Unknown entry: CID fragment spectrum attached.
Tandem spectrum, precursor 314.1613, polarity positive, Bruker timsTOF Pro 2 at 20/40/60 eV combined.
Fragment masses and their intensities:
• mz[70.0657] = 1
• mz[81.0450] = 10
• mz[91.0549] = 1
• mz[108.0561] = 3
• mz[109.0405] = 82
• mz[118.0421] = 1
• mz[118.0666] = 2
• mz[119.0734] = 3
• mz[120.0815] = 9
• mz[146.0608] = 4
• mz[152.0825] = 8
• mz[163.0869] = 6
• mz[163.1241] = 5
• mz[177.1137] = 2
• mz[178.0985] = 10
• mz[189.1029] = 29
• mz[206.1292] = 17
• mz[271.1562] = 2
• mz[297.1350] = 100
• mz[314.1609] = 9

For [M+H]+ the neutral molecule weighs 314.1613 - 1.0073 = 313.1540.
Mass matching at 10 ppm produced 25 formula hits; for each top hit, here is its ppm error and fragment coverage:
C16H19N5O2 +0.5 ppm, 100%
C13H20FN5O3 -3.2 ppm, 100%
C11H20ClN9 +3.2 ppm, 99%
C14H24N3O3P -4.8 ppm, 100%
C15H24ClN3O2 -5.4 ppm, 89%
Rather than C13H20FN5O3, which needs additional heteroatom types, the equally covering C16H19N5O2 is selected (+0.5 ppm, RDBE 10).
Breaking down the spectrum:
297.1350 C16H17N4O2+, loss of ammonia (H3N)
206.1292 C11H16N3O+, loss of C5H4N2O
189.1029 C11H13N2O+, loss of C5H7N3O
178.0985 C9H12N3O+, loss of C7H8N2O
120.0815 C8H10N+, loss of C8H10N4O2
109.0405 C5H5N2O+, loss of C11H15N3O
81.0450 C4H5N2+, loss of C12H15N3O2
Substructures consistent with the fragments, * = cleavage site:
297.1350 *C(=O)c1ccc(N2CCN(C(=O)c3c[nH]c(C)n3)CC2)cc1
206.1292 *N1CCN(c2ccc(C(N)=O)cc2)CC1
178.0985 *CCN(CC*)C(=O)c1c[nH]c(C)n1
109.0405 *C(=O)c1c[nH]c(C)n1
The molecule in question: 4-[4-(2-methyl-1H-imidazole-4-carbonyl)piperazin-1-yl]benzamide (C16H19N5O2), SMILES Cc1nc(C(=O)N2CCN(c3ccc(C(N)=O)cc3)CC2)c[nH]1.
